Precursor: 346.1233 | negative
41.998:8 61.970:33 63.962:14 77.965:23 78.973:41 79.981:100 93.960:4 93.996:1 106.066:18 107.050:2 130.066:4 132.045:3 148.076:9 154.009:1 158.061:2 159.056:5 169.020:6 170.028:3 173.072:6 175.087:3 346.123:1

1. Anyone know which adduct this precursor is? [M-H]-
2. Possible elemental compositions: C11H20F3N3O6 (+0.5 ppm), C17H21N3O3S (+0.6 ppm), C12H24F2NO6P (-1.0 ppm), C25H17NO (-1.3 ppm), C14H19F6NO2 (-4.1 ppm); 37 CHNOPSFCl formulas within 5 ppm
3. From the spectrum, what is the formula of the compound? C17H21N3O3S
4. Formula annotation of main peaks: 148.076 C9H10NO-; 106.066 C7H8N-; 79.981 H2NO2S-; 78.973 HNO2S-; 77.965 NO2S-; 63.962 O2S-; 61.970 NOS-; 41.998 CNO-
5. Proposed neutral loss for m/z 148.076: C8H10N2O2S
6. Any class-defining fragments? 41.998 = cyanate
7. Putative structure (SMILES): Cc1c(C(=O)N2CCCC2c2cccn2C)cccc1S(N)(=O)=O
8. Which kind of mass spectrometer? Orbitrap ID-X
9. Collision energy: NCE 60
